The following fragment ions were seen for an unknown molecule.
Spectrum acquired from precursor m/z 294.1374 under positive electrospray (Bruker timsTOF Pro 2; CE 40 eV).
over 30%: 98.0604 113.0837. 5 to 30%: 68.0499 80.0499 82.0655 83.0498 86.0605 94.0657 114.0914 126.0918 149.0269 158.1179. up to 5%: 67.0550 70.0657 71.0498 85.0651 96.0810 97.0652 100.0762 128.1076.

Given [M+H]+, one obtains M = 294.1374 - 1.0073 = 293.1301 Da.
24 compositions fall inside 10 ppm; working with C12H23NO5S (+1.5 ppm; RDBE 2).
The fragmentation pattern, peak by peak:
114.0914 C6H12NO+, loss of C6H12O4S
113.0837 C6H11NO+, loss of C6H13O4S
98.0604 C5H8NO+, loss of C7H16O4S
83.0498 C5H7O+, loss of C7H17NO4S
82.0655 C5H8N+, loss of C7H16O5S
80.0499 C5H6N+, loss of C7H18O5S
68.0499 C4H6N+, loss of C8H18O5S
Fragment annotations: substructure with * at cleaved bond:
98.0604 *C1CC(OC)CN1*
83.0498 *CC1CCOC1
Taken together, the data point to COCC1CC(OC)CN1S(=O)(=O)CC1CCOC1 (C12H23NO5S).
